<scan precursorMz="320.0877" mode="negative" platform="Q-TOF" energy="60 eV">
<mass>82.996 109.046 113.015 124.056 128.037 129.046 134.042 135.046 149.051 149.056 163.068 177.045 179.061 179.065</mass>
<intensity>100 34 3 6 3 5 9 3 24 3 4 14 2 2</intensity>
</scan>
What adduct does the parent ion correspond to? [M-H]-
Possible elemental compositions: C15H16FN3O2S (+0.8 ppm), C15H19N3OS2 (-6.2 ppm), C8H21Cl2N5O4 (-6.5 ppm), C15H11N7O2 (-7.6 ppm); 61 CHNOPSFCl formulas within 10 ppm
Molecular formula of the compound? C15H16FN3O2S
Putative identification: 3-fluoro-4-methyl-5-[({[(thiophen-2-yl)methyl]carbamoyl}methyl)amino]benzamide
Annotated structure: Cc1c(F)cc(C(N)=O)cc1NCC(=O)NCc1cccs1
